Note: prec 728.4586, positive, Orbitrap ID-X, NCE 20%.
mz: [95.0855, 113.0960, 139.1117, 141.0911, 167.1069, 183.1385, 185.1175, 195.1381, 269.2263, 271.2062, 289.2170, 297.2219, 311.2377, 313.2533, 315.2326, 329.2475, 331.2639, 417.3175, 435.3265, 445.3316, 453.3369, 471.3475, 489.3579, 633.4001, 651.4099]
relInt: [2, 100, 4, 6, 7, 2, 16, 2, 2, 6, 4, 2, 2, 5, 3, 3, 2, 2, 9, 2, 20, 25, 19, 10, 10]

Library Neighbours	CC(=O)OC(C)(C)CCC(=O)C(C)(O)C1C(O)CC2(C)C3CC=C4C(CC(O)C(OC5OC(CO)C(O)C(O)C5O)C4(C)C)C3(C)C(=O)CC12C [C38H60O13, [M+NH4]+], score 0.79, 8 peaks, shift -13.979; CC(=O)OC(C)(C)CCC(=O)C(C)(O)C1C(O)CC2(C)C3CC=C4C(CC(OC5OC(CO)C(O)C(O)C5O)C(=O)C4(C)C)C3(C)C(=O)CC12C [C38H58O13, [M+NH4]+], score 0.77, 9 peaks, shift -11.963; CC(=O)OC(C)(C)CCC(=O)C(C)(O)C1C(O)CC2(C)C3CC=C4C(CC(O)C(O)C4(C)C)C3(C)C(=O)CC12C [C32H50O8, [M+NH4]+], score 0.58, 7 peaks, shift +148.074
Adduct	[M+NH4]+
Formula	C38H62O12
Fragments	651.4099 C36H59O10+; 633.4001 C36H57O9+; 489.3579 C30H49O5+; 471.3475 C30H47O4+; 453.3369 C30H45O3+; 435.3265 C30H43O2+; 185.1175 C10H17O3+; 113.0960 C7H13O+
Class	Steroids and steroid derivatives / Steroidal glycosides
Smiles	C1(O)C(CO)OC(OC2CC3C(=CCC4C3(C)CCC3(C)C(C(C)(O)C(=O)CCC(C)(C)O)C(OC(C)=O)CC43C)C(C)(C)C2O)C(O)C1O
